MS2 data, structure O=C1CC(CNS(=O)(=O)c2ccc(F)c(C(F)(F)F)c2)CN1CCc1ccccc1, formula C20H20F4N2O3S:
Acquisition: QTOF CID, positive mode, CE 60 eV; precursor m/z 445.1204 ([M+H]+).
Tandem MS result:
tall: [105.0702]
medium: [77.0386, 79.0544, 103.0545, 163.0173, 191.0231, 226.9792]
CCS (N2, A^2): 195.1
